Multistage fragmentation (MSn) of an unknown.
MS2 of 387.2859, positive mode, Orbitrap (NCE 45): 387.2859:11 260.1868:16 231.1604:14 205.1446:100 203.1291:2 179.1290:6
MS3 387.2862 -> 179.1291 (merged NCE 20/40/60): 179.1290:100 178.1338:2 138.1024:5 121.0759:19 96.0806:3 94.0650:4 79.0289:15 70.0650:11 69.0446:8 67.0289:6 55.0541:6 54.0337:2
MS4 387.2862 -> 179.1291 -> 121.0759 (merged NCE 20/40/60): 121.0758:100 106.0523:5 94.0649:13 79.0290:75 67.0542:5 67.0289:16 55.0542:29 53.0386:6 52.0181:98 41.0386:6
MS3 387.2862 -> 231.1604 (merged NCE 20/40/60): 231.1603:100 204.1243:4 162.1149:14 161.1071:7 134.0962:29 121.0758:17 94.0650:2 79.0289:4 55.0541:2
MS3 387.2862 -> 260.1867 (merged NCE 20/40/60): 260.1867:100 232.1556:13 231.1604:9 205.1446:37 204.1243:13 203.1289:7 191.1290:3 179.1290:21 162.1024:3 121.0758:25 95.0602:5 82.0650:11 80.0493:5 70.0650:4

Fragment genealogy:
C21H35N6O+ -(C12H20N2O)-> C9H15N4+ -(C2H6N2)-> C7H9N2+
C21H35N6O+ -(C8H16N2O)-> C13H19N4+
C21H35N6O+ -(C7H13NO)-> C14H22N5+
ADDUCT: [M+H]+
FORMULA: C21H34N6O
NAME: 1-(azepan-1-yl)-2-{4-[2-methyl-6-(pyrrolidin-1-yl)pyrimidin-4-yl]piperazin-1-yl}ethan-1-one
SMILES: Cc1nc(N2CCCC2)cc(N2CCN(CC(=O)N3CCCCCC3)CC2)n1
